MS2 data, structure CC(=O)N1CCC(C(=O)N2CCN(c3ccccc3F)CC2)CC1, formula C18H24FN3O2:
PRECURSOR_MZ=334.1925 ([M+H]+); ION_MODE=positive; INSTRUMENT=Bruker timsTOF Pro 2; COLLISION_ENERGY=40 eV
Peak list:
84.0820 428 C5H10N+
94.0664 38
112.0766 999 C6H10NO+
126.0922 239 C7H12NO+
138.0722 207 C8H9FN+
179.0987 46 C10H12FN2+
181.1144 583 C10H14FN2+
